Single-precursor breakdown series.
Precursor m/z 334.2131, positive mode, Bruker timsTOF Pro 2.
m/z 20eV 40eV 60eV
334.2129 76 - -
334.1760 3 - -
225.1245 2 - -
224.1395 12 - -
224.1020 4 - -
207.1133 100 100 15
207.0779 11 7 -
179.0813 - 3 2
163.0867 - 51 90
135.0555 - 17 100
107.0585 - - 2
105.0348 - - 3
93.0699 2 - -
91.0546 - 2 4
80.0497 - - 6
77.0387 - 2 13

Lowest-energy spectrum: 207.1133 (C11H15N2O2+) on top. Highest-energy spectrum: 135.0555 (C7H7N2O+) on top.
Q: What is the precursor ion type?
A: [M+H]+
Q: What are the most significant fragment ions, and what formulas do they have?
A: 224.1395 C11H18N3O2+; 207.1133 C11H15N2O2+; 163.0867 C9H11N2O+; 135.0555 C7H7N2O+; 77.0387 C6H5+
Q: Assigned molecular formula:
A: C18H27N3O3
Q: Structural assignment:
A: CCn1nc(C(=O)NC2CC3(CC(O)C3)C2)c2c1C(C)OC(C)C2
